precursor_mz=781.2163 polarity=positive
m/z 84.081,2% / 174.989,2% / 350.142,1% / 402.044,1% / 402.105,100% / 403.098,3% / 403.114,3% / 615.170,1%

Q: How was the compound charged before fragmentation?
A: [2M+Na]+
Q: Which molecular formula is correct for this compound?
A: C18H16F3N3O3
Q: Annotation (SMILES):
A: Cc1cc(C(=O)N2CCNC(=O)C2c2ccc(C(F)(F)F)cc2)cc(O)n1
Q: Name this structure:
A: 4-(2-hydroxy-6-methylpyridine-4-carbonyl)-3-[4-(trifluoromethyl)phenyl]piperazin-2-one
Q: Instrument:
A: Bruker timsTOF Pro 2
Q: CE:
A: stepped 20/40/60 eV
Q: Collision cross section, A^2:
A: 269.6
